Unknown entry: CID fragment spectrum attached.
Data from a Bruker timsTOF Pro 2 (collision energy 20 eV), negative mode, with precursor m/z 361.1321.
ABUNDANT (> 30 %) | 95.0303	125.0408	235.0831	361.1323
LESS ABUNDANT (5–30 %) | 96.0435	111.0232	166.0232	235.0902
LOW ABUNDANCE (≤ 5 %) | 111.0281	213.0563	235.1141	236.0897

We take [M-H]-, so the intact neutral weighs 361.1321 + 1.0073 = 362.1394 Da.
95 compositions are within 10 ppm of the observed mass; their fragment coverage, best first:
C10H19FN10O2S -0.9 ppm, 100%
C17H19FN4O4 +0.9 ppm, 100%
C15H21F3N4OS +1.5 ppm, 100%
C13H18N10OS +2.2 ppm, 100%
C18H15FN8 -2.7 ppm, 100%
Same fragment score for C17H19FN4O4 and C18H15FN8; reported formula C17H19FN4O4 (error +0.9 ppm, RDBE 10).
Identify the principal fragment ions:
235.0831 C10H11N4O3-, loss of C7H7FO
125.0408 C7H6FO-, loss of C10H12N4O3
96.0435 C5H6NO-, loss of C12H12FN3O3
95.0303 C6H4F-, loss of C11H14N4O4
Substructure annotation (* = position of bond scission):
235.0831 *C(=O)Nc1ccn(CC(=O)N2CCOCC2)n1
125.0408 *c1c(F)cccc1OC
95.0303 *c1cccc(F)c1*
Answer: C17H19FN4O4, COc1cccc(F)c1C(=O)Nc1ccn(CC(=O)N2CCOCC2)n1
